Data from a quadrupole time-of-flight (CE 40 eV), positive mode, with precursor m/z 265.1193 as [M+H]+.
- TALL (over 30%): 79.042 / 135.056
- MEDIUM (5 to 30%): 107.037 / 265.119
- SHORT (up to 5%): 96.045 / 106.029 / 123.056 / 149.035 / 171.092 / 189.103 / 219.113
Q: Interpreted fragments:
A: 135.056 C7H7N2O+, 107.037 C6H5NO+, 79.042 C5H5N+
Q: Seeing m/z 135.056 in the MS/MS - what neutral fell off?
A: C6H10O3
Q: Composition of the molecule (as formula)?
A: C13H16N2O4
Q: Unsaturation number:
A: 7
Q: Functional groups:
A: carboxylic acid; amide; pyridine
Q: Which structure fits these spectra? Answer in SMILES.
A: O=C(NCC1(C(=O)O)CCOCC1)c1ccncc1
Q: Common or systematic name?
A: 4-{[(pyridin-4-yl)formamido]methyl}oxane-4-carboxylic acid
